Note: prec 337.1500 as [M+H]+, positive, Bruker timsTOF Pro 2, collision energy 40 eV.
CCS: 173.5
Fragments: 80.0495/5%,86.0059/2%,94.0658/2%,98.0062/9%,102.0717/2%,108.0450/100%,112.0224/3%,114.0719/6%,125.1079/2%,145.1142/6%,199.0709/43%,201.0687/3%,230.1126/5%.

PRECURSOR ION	C16H22FN4OS+
FORMULA	C16H21FN4OS
RDBE	8
SMILES	Cc1[nH]ccc1C(=O)N(C)CC1CC(F)CN1Cc1nccs1
NAME	N-{[(2S,4S)-4-fluoro-1-[(1,3-thiazol-2-yl)methyl]pyrrolidin-2-yl]methyl}-N,2-dimethyl-1H-pyrrole-3-carboxamide
